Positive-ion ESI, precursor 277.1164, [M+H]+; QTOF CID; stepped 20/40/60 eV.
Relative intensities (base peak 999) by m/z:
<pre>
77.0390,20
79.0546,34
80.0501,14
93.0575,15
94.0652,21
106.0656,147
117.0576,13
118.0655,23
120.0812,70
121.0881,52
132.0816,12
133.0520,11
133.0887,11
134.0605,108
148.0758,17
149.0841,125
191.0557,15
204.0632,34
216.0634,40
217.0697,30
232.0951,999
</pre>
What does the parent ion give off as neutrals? CH3NO (formamide (or NH3 + CO)) to 232.0951
What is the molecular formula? C12H15F3N2O2
Predicted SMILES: CCC(Nc1cccc(OCC(F)(F)F)c1)C(N)=O
